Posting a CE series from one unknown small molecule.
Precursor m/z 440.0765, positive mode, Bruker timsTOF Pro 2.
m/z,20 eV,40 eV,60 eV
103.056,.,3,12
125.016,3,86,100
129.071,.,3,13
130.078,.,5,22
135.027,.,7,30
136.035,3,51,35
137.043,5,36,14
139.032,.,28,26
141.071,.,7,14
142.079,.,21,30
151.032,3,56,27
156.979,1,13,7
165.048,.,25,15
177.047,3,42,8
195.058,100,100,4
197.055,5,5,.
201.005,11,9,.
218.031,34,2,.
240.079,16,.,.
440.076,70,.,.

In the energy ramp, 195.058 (C11H12ClO+) starts as the base peak and 125.016 (C7H6Cl+) ends as it.
adduct	[M+H]+
fragments	240.079 C12H15ClNO2+, 218.031 C8H12NO2S2+, 201.005 C8H9O2S2+, 195.058 C11H12ClO+, 177.047 C11H10Cl+, 165.048 C10H10Cl+, 156.979 C6H5OS2+, 151.032 C9H8Cl+
formula	C20H22ClNO4S2
smiles	CC1CC(NC(=O)C2(c3ccccc3Cl)CCOCC2)c2ccsc2S1(=O)=O
